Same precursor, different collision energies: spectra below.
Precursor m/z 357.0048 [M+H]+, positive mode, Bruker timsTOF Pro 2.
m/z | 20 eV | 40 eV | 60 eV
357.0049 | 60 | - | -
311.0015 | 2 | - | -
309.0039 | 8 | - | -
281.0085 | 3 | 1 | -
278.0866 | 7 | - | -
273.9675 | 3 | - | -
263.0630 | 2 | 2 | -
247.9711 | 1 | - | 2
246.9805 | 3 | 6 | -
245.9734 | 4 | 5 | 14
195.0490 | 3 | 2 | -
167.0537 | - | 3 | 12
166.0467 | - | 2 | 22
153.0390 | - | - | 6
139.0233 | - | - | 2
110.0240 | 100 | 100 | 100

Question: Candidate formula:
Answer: C14H11BrF2N2O2
Question: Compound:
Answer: 5-bromo-6,8-difluoro-1-(5-methyl-1,2-oxazole-3-carbonyl)-1,2,3,4-tetrahydroquinoline
Question: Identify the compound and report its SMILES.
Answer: Cc1cc(C(=O)N2CCCc3c(Br)c(F)cc(F)c32)no1
